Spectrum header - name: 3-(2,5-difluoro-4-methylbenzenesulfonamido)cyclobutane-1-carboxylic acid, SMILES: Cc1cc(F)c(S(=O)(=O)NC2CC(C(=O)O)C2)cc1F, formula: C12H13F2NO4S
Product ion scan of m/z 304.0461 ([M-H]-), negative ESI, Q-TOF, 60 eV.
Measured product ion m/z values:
m/z: 77.9647; 86.0154; 87.0230; 107.0295; 121.0334; 122.0401; 127.0362; 142.0473; 206.0088
rel. int.: 46; 2; 11; 100; 2; 4; 23; 9; 2
